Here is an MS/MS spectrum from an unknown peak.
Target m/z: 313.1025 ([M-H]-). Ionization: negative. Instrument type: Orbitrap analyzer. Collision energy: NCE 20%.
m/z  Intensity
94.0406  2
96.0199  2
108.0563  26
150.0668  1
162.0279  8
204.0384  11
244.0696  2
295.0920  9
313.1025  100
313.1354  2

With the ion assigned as [M-H]-, the free molecule has mass 313.1025 + 1.0073 = 314.1098.
Considering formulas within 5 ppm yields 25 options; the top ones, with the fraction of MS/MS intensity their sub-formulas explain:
C12H13F3N6O -1.6 ppm, 100%
C9H20ClFN6OS +1.9 ppm, 98%
C15H12F2N6 +2.0 ppm, 81%
C8H20FN6O2PS +2.4 ppm, 100%
Tie-break: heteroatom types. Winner C12H13F3N6O (-1.6 ppm, RDBE 8); runner-up C8H20FN6O2PS needs more element kinds.
Sub-formulas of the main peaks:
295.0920 C12H10F3N6-, loss of water (H2O)
162.0279 C5H3F3N3-, loss of C7H9N3O
108.0563 C5H6N3-, loss of C7H6F3N3O
Candidate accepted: FC(F)(F)c1ccnc(NCC2CCC(c3ncn[nH]3)O2)n1, C12H13F3N6O.
